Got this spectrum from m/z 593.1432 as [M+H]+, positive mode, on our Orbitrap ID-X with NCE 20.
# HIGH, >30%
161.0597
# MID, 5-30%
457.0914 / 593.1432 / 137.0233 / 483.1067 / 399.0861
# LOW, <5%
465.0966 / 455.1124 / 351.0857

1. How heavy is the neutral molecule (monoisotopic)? 592.1369
2. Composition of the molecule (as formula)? C34H24O10
3. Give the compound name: Mulberrofuran q
4. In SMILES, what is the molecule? CC12CC(c3ccc(O)cc3O1)C13OC1(c1ccc(O)cc1O)Oc1cc(-c4cc5ccc(O)cc5o4)cc(O)c1C3C2=O
5. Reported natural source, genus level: Morus
